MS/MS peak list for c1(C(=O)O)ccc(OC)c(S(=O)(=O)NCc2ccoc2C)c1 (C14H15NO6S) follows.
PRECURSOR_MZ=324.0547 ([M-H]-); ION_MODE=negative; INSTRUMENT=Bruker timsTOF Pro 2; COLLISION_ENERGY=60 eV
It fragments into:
data <- data.frame(mz = c(107.0373, 123.0064, 77.9641, 108.0205),
  intensity = c(1000, 260, 199, 102),
  annotation = c(NA, NA, "NO2S-", "C6H4O2-"))
